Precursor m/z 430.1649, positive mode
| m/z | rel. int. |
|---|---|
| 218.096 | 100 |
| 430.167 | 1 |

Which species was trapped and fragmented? [M+H]+
Formulas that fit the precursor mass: C26H23NO5 (0.0 ppm), C19H21ClFN9 (-3.8 ppm), C18H27F4NO4S (-4.8 ppm); 80 CHNOPSFCl formulas within 5 ppm
What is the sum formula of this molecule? C26H23NO5
Assign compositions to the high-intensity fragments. 218.096 C16H12N+
Contained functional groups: ester; methoxy; benzene ring; pyridine
Give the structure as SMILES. COc1cc(C(=O)OC(c2ccccc2)c2nccc3ccccc23)cc(OC)c1OC
Instrument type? Orbitrap ID-X
Energy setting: NCE 15
